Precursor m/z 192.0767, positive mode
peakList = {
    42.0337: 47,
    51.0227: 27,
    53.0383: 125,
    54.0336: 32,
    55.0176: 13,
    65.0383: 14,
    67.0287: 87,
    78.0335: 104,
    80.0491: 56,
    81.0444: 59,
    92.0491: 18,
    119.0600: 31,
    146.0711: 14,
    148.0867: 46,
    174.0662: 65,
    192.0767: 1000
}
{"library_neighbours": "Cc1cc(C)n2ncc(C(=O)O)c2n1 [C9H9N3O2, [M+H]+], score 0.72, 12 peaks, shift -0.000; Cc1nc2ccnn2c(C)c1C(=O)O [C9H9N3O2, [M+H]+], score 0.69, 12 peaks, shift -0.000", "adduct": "[M+H]+", "formula": "C9H9N3O2", "neutral_losses": "H2O (water) to 174.0662; CO2 (carbon dioxide) to 148.0867", "groups": "carboxylic acid, pyrazole, pyrimidine", "smiles": "Cc1cc(C)n2nc(C(=O)O)cc2n1", "instrument": "Orbitrap ID-X", "collision_energy": "merged NCE 15/20/45/60"}
